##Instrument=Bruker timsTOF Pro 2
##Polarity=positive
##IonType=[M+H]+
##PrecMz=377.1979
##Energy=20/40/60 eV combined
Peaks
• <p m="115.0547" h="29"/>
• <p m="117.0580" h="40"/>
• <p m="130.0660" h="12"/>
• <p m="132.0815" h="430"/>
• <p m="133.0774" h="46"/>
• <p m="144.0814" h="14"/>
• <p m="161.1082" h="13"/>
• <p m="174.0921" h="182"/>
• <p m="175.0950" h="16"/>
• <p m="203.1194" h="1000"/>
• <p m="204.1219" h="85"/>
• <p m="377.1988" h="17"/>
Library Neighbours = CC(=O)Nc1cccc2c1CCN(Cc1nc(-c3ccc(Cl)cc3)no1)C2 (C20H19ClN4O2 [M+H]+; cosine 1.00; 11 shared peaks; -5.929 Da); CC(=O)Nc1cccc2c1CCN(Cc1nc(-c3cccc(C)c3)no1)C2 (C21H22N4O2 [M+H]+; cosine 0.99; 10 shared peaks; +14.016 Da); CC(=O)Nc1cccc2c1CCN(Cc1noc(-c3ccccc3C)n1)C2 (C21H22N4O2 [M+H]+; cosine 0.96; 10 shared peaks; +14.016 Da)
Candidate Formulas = C22H24N4O2 (+1.9 ppm), C14H29ClN8S (-4.8 ppm), C17H32F4S2 (+6.6 ppm), C10H30FN8O2PS (-7.4 ppm), C17H22F2N8 (-7.8 ppm); 70 CHNOPSFCl formulas within 10 ppm
Formula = C22H24N4O2
Fragments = 203.1194 C12H15N2O+; 174.0921 C11H12NO+; 133.0774 C8H9N2+; 132.0815 C9H10N+; 117.0580 C8H7N+
Smiles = CCc1ccc(-c2noc(CN3CCc4c(cccc4NC(C)=O)C3)n2)cc1
Name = N-(2-{[3-(4-ethylphenyl)-1,2,4-oxadiazol-5-yl]methyl}-1,2,3,4-tetrahydroisoquinolin-5-yl)acetamide
